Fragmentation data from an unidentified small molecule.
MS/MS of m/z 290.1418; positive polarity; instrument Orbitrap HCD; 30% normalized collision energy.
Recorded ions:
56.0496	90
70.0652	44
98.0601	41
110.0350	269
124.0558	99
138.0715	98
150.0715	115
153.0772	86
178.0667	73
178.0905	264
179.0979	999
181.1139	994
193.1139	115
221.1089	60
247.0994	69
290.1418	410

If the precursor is [M+H]+, then M = 290.1418 - 1.0073 = 289.1345 Da.
Only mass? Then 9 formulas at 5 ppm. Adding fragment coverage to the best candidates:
C11H17F2N5O2 -1.8 ppm, 96%
C14H16FN5O +2.2 ppm, 100%
C12H21FN3O2P -3.5 ppm, 92%
The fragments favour C14H16FN5O (+2.2 ppm; RDBE 9).
Consistent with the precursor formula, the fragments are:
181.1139 C10H14FN2+, loss of C4H3N3O
179.0979 C10H12FN2+, loss of C4H5N3O
178.0905 C10H11FN2+, loss of C4H6N3O
150.0715 C9H9FN+, loss of C5H8N4O
110.0350 C4H4N3O+, loss of C10H13FN2
The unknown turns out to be 1-[4-(2-fluorophenyl)piperazin-1-yl]-2-(1H-1,2,4-triazol-1-yl)ethan-1-one; its formula is C14H16FN5O and its SMILES is C1CN(c2ccccc2F)CCN1C(=O)Cn1cncn1.
